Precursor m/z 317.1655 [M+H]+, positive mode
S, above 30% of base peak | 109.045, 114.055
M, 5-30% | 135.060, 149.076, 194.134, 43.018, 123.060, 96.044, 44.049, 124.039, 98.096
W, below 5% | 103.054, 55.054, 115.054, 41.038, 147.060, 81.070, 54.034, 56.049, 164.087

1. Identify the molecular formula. C18H21FN2O2
2. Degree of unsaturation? 9
3. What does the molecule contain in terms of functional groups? amide, benzene ring, aryl fluoride
4. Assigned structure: O=C(Cc1cc(C)on1)N1CCCC(c2ccc(F)cc2)CC1
5. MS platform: Orbitrap ID-X
6. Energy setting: NCE 60%
